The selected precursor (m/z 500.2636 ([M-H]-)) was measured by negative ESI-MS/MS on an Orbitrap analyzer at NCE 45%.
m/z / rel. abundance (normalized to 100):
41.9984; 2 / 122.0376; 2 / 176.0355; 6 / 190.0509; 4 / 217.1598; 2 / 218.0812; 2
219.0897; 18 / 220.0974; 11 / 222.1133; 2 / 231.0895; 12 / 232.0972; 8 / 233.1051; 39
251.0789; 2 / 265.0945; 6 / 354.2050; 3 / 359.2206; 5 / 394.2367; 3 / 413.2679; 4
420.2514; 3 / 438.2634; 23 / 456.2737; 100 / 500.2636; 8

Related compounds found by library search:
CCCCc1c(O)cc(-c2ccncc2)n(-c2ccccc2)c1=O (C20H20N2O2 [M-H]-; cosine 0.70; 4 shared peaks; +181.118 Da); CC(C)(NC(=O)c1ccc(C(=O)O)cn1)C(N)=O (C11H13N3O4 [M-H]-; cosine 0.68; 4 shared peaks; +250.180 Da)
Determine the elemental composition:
C28H39NO7
Peak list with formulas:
456.2737 C27H38NO5-, 438.2634 C27H36NO4-, 231.0895 C13H13NO3-, 220.0974 C12H14NO3-, 219.0897 C12H13NO3-
Likely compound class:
Amino acids, peptides, and analogues
Natural-product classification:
Terpenoids > Pseudoalkaloids > Isoindole alkaloids
Give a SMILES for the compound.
CC(C)C(C(=O)O)N1Cc2c(cc(O)c3c2OC2(C3)C(C)CCC3C(C)(C)C(O)C(O)CC32C)C1=O
Reported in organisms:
Stachybotrys chartarum
